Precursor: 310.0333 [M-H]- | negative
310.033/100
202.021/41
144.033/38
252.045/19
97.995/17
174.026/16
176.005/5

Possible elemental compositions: C12H13N3O3S2 (+2.4 ppm), C9H12ClF2N5OS (-4.3 ppm), C11H10ClN5O4 (-5.0 ppm), C14H11F2NO3S (-7.1 ppm), C12H7F6NO2 (+8.0 ppm); 70 CHNOPSFCl formulas within 10 ppm. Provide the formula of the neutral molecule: C12H13N3O3S2. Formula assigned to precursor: C12H12N3O3S2-. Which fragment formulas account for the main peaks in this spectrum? 202.021 C10H6N2OS-, 97.995 C3H2N2S-. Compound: 4-(dimethylsulfamoyl)-N-(1,3-thiazol-2-yl)benzamide. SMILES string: CN(C)S(=O)(=O)c1ccc(C(=O)Nc2nccs2)cc1. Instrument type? Bruker timsTOF Pro 2. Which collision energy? 20/40/60 eV combined. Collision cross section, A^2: 170.9.
